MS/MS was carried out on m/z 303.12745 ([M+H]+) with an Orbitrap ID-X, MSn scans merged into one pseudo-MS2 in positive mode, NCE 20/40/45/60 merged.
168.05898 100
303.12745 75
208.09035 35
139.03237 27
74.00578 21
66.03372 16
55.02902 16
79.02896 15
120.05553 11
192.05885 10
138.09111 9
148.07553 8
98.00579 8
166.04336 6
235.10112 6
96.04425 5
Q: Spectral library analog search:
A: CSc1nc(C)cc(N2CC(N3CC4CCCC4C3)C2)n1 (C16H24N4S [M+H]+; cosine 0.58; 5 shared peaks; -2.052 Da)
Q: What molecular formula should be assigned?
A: C15H18N4OS
Q: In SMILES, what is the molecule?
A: CSc1nc(C)cc(N2CC(COc3cccnc3)C2)n1
